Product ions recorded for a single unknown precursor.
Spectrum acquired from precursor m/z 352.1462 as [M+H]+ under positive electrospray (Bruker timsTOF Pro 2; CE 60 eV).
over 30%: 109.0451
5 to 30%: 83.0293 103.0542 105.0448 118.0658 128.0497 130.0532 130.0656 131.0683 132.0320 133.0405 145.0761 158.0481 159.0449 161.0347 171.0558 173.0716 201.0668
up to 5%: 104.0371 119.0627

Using [M+H]+, the arithmetic 352.1462 - 1.0073 gives 351.1389 Da for M.
Of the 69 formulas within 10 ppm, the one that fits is C20H18FN3O2 (+1.8 ppm, RDBE 13).
Going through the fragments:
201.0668 C11H9N2O2+, loss of C9H10FN
171.0558 C10H7N2O+, loss of C10H12FNO
161.0347 C8H5N2O2+, loss of C12H14FN
145.0761 C9H9N2+, loss of C11H10FNO2
130.0656 C9H8N+, loss of C11H11FN2O2
128.0497 C9H6N+, loss of C11H13FN2O2
109.0451 C7H6F+, loss of C13H13N3O2; fluorobenzyl
105.0448 C6H5N2+, loss of C14H14FNO2
103.0542 C8H7+, loss of C12H12FN3O2
The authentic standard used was 1-cyclopropyl-5-[3-(4-fluorophenyl)azetidine-1-carbonyl]-2,3-dihydro-1H-1,3-benzodiazol-2-one, C20H18FN3O2, SMILES O=C(c1ccc2c(c1)[nH]c(=O)n2C1CC1)N1CC(c2ccc(F)cc2)C1.
